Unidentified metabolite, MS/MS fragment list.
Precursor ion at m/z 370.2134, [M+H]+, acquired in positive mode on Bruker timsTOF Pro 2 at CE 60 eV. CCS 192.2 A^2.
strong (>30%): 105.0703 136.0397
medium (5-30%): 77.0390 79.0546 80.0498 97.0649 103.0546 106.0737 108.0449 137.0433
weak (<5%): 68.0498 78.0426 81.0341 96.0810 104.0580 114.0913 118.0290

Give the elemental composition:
C21H27N3O3
Detected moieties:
amide, secondary amine, benzene ring, pyridine
Predicted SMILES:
Cc1cc(=O)[nH]cc1C(=O)NCC1(NC(C)c2ccccc2)CCOCC1
Compound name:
4-methyl-6-oxo-N-({4-[(1-phenylethyl)amino]oxan-4-yl}methyl)-1,6-dihydropyridine-3-carboxamide
